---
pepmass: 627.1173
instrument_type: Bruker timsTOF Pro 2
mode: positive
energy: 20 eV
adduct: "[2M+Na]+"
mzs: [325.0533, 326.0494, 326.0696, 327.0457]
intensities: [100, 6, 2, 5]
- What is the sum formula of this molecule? C14H11FN4OS
